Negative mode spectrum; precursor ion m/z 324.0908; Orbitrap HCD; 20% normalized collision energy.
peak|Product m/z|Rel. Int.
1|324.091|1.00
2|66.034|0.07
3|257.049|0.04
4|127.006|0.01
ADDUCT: [M-H]-
FORMULA: C18H16ClN3O
SMILES: O=C(CC(c1ccccc1)n1cccc1)Nc1ccc(Cl)nc1
NAME: EiM08-39230
